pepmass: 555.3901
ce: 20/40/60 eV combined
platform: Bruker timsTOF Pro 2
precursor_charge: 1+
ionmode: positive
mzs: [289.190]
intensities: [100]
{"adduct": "[2M+Na]+", "formula": "C15H26N2O2"}
